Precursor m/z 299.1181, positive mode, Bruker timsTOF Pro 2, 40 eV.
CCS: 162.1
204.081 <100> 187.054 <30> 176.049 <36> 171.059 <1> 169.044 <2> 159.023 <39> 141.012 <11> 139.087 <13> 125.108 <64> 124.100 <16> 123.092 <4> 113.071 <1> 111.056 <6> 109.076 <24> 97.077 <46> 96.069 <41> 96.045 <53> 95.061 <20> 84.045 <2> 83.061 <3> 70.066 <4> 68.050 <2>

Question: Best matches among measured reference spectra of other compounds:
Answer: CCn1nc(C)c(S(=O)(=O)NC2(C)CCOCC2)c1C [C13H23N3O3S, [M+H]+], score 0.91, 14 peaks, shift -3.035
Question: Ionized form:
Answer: [M+H]+
Question: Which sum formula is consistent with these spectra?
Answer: C12H18N4O3S
Question: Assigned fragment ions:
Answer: 204.081 C7H14N3O2S+; 187.054 C7H11N2O2S+; 176.049 C5H10N3O2S+; 159.023 C5H7N2O2S+; 125.108 C7H13N2+; 97.077 C5H9N2+; 96.069 C5H8N2+; 96.045 C5H6NO+
Question: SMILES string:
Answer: o1cnc(C)c1CNS(=O)(=O)c1c(C)nn(CC)c1C
